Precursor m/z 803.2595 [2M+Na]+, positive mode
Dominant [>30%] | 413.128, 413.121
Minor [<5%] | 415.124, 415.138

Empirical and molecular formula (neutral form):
C18H22N4O4S
Instrument:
Bruker timsTOF Pro 2
Energy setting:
60 eV
CCS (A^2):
255.1
